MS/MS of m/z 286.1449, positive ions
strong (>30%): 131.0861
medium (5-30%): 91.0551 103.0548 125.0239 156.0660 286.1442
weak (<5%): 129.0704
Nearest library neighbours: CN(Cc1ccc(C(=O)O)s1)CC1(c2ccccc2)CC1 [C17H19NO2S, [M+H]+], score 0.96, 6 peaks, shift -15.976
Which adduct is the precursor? [M+H]+
Exact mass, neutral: 285.1365
What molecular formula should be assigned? C17H19NO3
Major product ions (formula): 156.0660 C7H10NO3+; 131.0861 C10H11+; 125.0239 C6H5O3+; 103.0548 C8H7+; 91.0551 C7H7+
Which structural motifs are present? carboxylic acid; tertiary amine; benzene ring; furan
Q: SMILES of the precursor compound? CN(Cc1cc(C(=O)O)co1)CC1(c2ccccc2)CC1
MS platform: Bruker timsTOF Pro 2
Collision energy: 20 eV
CCS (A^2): 167.3
